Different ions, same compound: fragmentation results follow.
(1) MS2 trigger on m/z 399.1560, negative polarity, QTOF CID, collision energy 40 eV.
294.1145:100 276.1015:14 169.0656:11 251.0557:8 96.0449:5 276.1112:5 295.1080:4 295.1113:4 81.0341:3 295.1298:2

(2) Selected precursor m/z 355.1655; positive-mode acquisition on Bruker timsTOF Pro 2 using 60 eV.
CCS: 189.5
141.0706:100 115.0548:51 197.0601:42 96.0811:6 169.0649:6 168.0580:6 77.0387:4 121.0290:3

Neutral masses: 354.1578 from 399.1560 as [M+HCOO]-, 354.1582 from 355.1655 as [M+H]+.
Formula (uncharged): C20H22N2O4
Fragmentation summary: from the [M+H]+ precursor, 197.0601 C13H9O2+; 169.0649 C12H9O+; 168.0580 C12H8O+; 141.0706 C11H9+; 96.0811 C6H10N+
Enter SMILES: NC(=O)CC1(O)CCCN(C(=O)c2ccc(Oc3ccccc3)cc2)C1
